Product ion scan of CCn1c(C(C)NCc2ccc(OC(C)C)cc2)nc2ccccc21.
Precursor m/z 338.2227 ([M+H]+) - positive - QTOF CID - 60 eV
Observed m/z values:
# Short [≤ 5 %]
79.055 92.050 132.069 158.084 173.108
# Medium [5–30 %]
77.040 119.061 145.077 147.092
# Tall [> 30 %]
107.050
CCS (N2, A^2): 177.9
